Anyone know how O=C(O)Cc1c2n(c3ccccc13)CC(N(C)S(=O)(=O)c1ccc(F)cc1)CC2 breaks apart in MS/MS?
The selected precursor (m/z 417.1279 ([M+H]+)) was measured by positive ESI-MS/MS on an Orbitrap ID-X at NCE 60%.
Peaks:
	156.0808;47 C11H10N+
	157.0886;59 C11H11N+
	167.0731;15
	168.0810;21 C12H10N+
	169.0888;12
	174.0916;3 C11H12NO+
	180.0811;7 C13H10N+
	182.0966;100 C13H12N+
	183.1046;25
	200.1073;6 C13H14NO+
	202.0867;7 C12H12NO2+
	228.1025;9
